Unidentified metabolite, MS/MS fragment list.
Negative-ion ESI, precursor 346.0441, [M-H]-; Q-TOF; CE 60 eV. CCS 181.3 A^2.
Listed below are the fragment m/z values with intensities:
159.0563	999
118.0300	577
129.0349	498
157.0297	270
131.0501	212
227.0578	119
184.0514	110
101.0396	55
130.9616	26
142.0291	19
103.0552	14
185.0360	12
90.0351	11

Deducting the [M-H]- adduct from the precursor gives 346.0441 + 1.0073 = 347.0514 Da.
112 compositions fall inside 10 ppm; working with C14H13N5O2S2 (+0.9 ppm; RDBE 11).
Main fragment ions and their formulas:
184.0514 C10H6N3O-, loss of C4H6N2OS2
159.0563 C9H7N2O-, loss of C5H5N3OS2
Hence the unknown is CCSc1nnc(NC(=O)c2cc(-c3ccccc3O)n[nH]2)s1, corresponding to C14H13N5O2S2.
